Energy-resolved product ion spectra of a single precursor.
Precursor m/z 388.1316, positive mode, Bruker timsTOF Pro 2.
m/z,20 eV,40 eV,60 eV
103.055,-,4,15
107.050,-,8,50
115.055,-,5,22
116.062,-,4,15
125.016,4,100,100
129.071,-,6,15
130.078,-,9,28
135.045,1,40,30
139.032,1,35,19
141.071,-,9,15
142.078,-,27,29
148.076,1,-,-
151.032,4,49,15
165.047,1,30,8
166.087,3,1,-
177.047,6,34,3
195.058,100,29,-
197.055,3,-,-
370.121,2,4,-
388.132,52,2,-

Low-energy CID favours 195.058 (C11H12ClO+), whereas high-energy CID favours 125.016 (C7H6Cl+).
Which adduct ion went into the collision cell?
[M+H]+
Major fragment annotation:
195.058 C11H12ClO+; 177.047 C11H10Cl+; 165.047 C10H10Cl+; 151.032 C9H8Cl+; 142.078 C11H10+; 141.071 C11H9+; 139.032 C8H8Cl+; 135.045 C8H7O2+
Which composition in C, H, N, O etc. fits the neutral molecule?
C21H22ClNO4
Structure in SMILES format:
CN(Cc1ccc(C(=O)O)cc1)C(=O)C1(c2ccccc2Cl)CCOCC1
